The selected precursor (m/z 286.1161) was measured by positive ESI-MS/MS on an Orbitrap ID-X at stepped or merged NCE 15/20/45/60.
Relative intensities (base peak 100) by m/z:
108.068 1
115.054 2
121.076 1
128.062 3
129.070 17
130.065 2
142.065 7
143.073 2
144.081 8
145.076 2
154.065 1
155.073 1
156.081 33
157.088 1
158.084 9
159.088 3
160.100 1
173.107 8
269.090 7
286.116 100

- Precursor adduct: [M+H]+
- Determine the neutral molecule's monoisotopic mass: 285.1089
- Top-ranked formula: C13H14F3N3O
- Rings/DBs: 7
- Give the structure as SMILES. Nc1cc2c(cc1N)C1CC2CN(C(=O)C(F)(F)F)C1
